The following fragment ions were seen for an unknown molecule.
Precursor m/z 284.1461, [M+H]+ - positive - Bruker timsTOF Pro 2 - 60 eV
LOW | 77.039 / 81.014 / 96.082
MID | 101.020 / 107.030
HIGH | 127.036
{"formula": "C15H19F2NO2", "groups": "carboxylic acid; tertiary amine; benzene ring; aryl fluoride", "smiles": "N1(Cc2ccc(F)cc2F)CCCC(CC(=O)O)CC1", "name": "2-{1-[(2,4-difluorophenyl)methyl]azepan-4-yl}acetic acid"}
